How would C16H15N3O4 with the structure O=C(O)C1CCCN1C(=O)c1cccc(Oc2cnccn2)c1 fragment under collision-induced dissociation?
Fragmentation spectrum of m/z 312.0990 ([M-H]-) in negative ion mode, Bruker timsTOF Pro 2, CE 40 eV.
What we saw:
95.025 | 100% C4H3N2O-;
169.040 | 3% C10H5N2O-;
170.048 | 5%;
171.056 | 3% C10H7N2O-;
173.048 | 4% C10H7NO2-;
188.072 | 15% C11H10NO2-;
198.043 | 71% C11H6N2O2-;
200.072 | 6% C12H10NO2-;
227.081 | 4% C13H11N2O2-;
228.089 | 5%;
240.115 | 2% C14H14N3O-;
268.109 | 4% C15H14N3O2-
Ion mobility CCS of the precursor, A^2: 181.1
